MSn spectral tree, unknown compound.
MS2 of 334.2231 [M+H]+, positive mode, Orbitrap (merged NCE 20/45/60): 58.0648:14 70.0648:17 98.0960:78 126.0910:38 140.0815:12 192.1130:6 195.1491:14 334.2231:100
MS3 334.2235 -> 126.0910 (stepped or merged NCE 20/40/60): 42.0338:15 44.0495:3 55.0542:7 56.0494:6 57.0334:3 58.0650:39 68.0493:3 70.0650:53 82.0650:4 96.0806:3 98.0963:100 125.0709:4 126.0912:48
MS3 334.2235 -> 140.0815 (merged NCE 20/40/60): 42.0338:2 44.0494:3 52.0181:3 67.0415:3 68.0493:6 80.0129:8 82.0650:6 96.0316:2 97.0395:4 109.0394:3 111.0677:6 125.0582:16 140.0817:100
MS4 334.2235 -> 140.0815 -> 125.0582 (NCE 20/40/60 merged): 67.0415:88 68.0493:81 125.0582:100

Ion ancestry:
C17H28N5O2+ -(C10H16N4O)-> C7H12NO+
C17H28N5O2+ -(C11H18N2O)-> C6H10N3O+ -(CH3)-> C5H7N3O+
formula: C17H27N5O2
smiles: C1C(C(=O)N2CCC(Oc3ccc(N(C)C)nn3)C2)CCCN1C
